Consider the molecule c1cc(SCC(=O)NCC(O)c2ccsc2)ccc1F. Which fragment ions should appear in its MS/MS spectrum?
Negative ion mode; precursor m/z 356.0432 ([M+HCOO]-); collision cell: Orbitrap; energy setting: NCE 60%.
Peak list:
- dominant, >30%: 44.9976 / 127.0015 [C6H4FS-] / 41.9980 [CNO-]
- intermediate, 5-30%: 90.9852 / 141.0171 [C7H6FS-] / 95.0296 [C6H4F-] / 113.0060 [C5H5OS-] / 140.0168 [C6H6NOS-] / 72.9747 [C2HOS-] / 82.9954 [C4H3S-]
